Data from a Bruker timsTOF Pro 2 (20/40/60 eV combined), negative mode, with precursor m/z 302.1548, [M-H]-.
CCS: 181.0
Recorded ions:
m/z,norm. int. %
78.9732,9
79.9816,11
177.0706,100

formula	C13H25N3O3S
precursor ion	C13H24N3O3S-
fragments	177.0706 C6H13N2O2S-, 79.9816 H2NO2S-, 78.9732 HNO2S-
smiles	CC1CCC(NC(=O)N2CCC(CS(N)(=O)=O)CC2)C1
